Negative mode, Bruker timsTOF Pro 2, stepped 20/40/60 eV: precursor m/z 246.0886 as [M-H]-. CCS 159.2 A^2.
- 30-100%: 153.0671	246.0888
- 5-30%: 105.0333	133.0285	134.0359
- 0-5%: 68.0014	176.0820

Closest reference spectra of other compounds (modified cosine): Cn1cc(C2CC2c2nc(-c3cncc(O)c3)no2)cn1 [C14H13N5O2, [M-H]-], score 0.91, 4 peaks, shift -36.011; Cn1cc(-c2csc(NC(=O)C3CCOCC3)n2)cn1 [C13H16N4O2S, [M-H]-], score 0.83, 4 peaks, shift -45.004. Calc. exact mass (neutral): 247.0957. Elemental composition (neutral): C12H13N3O3. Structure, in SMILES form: C1CCC(c2nc(-c3cncc(O)c3)no2)OC1.
